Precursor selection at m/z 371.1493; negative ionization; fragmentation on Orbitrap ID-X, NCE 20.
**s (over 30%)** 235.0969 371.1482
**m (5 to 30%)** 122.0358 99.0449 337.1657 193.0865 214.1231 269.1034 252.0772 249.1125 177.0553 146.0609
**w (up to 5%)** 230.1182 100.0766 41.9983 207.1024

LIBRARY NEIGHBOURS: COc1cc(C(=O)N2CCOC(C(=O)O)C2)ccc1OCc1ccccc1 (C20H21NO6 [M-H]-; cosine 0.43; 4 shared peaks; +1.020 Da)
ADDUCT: [M-H]-
FORMULA: C21H24O6
CLASS: Diarylheptanoids / Linear diarylheptanoids
GROUPS: ketone, phenol, methoxy, benzene ring
SMILES: COc1cc(CCC(=O)CC(=O)CCc2ccc(O)c(OC)c2)ccc1O
NAME: Tetrahydrocurcumin
REPORTED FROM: Curcuma longa
